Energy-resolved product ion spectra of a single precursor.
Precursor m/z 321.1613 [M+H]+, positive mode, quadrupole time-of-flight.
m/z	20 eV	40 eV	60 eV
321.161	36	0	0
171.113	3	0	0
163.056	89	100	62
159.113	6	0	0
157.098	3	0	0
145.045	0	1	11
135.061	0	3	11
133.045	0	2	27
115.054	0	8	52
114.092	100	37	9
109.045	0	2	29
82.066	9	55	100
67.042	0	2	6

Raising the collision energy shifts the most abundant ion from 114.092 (C6H12NO+) to 82.066 (C5H8N+).
fragments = 163.056 C10H8FO+, 145.045 C10H6F+, 135.061 C9H8F+, 133.045 C9H6F+, 115.054 C9H7+, 114.092 C6H12NO+, 109.045 C7H6F+, 82.066 C5H8N+
formula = C17H21FN2O3
name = (2S,4S)-N-[(5-fluoro-3-methyl-1-benzofuran-2-yl)methyl]-4-methoxy-1-methylpyrrolidine-2-carboxamide
smiles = COC1CC(C(=O)NCc2oc3ccc(F)cc3c2C)N(C)C1
